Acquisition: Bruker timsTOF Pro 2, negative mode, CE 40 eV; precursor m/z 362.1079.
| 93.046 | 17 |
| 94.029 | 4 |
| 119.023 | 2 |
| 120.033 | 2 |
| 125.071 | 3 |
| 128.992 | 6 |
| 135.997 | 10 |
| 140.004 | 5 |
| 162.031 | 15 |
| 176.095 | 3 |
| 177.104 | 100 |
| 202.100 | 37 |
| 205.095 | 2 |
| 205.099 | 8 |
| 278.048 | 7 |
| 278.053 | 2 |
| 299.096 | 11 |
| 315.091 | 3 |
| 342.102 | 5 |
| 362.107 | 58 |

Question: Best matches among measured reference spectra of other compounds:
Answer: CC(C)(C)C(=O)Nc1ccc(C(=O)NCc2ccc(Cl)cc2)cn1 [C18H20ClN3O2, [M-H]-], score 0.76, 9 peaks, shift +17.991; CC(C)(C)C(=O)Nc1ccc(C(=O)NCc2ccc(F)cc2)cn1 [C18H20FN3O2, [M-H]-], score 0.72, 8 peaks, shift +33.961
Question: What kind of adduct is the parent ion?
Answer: [M-H]-
Question: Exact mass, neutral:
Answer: 363.1150
Question: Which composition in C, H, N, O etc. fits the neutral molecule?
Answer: C18H19ClFN3O2
Question: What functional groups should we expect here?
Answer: amide, benzene ring, pyridine, aryl fluoride, aryl chloride
Question: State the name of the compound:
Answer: N-[(4-chloro-2-fluorophenyl)methyl]-6-(2,2-dimethylpropanamido)pyridine-3-carboxamide
Question: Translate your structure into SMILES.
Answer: CC(C)(C)C(=O)Nc1ccc(C(=O)NCc2ccc(Cl)cc2F)cn1
